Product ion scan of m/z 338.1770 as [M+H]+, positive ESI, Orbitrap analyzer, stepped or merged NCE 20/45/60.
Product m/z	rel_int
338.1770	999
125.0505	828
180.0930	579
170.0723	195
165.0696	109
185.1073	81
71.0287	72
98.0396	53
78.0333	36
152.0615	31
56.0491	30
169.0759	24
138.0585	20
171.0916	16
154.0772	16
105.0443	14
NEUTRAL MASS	337.1703
FORMULA	C19H20FN5
GROUPS	aniline nitrogen, benzene ring, imidazole, pyrimidine, aryl fluoride
SMILES	CCc1ncnc(N2CC(n3c(C4CC4)nc4ccccc43)C2)c1F
